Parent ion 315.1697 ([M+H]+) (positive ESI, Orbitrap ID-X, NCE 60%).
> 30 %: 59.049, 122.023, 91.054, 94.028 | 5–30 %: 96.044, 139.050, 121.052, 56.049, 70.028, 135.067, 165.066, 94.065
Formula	C18H22N2O3
Smiles	COCCOc1cc(C(=O)NCCCc2ccccc2)ccn1
Name	2-(2-methoxyethoxy)-N-(3-phenylpropyl)isonicotinamide
